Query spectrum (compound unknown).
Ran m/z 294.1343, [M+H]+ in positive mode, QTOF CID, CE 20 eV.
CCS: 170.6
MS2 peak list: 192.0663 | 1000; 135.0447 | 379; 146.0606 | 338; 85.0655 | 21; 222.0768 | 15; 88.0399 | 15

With [M+H]+ as the ion type, we get M = 294.1343 - 1.0073 = 293.1270.
A 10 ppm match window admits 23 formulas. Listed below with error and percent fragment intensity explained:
C8H19N7O3S +0.1 ppm, 59%
C15H19NO5 +2.4 ppm, 100%
C8H17ClFN9 -3.2 ppm, 98%
C13H16FN5O2 -6.1 ppm, 99%
C8H16FN7O4 +7.7 ppm, 79%
Selected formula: C15H19NO5 (error +2.4 ppm, RDBE 7).
How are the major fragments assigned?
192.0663 C10H10NO3+, loss of C5H10O2
146.0606 C9H8NO+, loss of C6H12O4
135.0447 C8H7O2+, loss of C7H13NO3
Interpreted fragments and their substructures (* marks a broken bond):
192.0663 *Cc1ccccc1C(=O)NCC(=O)O
146.0606 *CNC(=O)c1ccccc1C*
135.0447 *OCc1ccccc1C(*)=O
This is 2-({2-[(oxan-4-yloxy)methyl]phenyl}formamido)acetic acid (C15H19NO5): C1CC(OCc2ccccc2C(=O)NCC(=O)O)CCO1
